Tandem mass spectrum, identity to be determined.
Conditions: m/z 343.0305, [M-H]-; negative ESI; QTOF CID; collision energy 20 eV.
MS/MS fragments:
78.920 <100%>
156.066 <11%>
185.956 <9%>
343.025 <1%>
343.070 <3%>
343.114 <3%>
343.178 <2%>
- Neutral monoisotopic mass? 344.0372
- From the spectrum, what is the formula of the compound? C13H17BrN2O4
- Rings/DBs: 6
- Groups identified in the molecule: amide, alcohol, pyridine, aryl bromide
- SMILES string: CC1OCCC1(O)CNC(=O)Cn1cc(Br)ccc1=O
